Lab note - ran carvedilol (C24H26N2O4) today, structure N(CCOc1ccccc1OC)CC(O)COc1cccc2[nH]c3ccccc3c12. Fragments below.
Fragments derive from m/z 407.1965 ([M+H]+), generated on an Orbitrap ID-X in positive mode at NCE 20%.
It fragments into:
44.0495 2 C2H6N+
56.0495 2 C3H6N+
58.0651 3 C3H8N+
86.0600 3 C4H8NO+
100.0757 36 C5H10NO+
151.0752 3 C9H11O2+
180.1022 15 C10H14NO2+
184.0757 3 C12H10NO+
196.0761 9 C13H10NO+
206.1178 12 C12H16NO2+
210.0914 5 C14H12NO+
212.1075 2 C14H14NO+
222.0918 49 C15H12NO+
224.1285 90 C12H18NO3+
240.1019 2 C15H14NO2+
283.1449 55 C17H19N2O2+
407.1969 100 C24H27N2O4+
